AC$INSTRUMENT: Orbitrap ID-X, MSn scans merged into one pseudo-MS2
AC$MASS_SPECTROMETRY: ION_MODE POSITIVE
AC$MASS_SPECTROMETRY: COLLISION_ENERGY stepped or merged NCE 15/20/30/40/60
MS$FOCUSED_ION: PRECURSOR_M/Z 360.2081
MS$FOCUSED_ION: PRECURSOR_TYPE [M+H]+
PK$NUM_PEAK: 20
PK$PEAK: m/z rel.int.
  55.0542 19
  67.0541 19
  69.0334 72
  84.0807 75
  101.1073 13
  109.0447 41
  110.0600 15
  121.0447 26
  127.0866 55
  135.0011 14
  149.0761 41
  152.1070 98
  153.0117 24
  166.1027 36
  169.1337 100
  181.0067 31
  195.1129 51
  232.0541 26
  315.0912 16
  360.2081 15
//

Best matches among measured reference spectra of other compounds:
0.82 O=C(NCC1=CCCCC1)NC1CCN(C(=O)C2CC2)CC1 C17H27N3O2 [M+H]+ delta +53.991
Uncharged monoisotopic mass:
359.2009
Give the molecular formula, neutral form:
C20H26FN3O2
Give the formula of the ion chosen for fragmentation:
C20H27FN3O2+
MS2 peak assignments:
195.1129 C10H15N2O2+; 169.1337 C9H17N2O+; 152.1070 C9H14NO+; 149.0761 C10H10F+; 127.0866 C6H11N2O+; 109.0447 C7H6F+; 84.0807 C5H10N+; 69.0334 C4H5O+
What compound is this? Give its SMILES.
O=C(NCC1(c2ccc(F)cc2)CC1)NC1CCN(C(=O)C2CC2)CC1
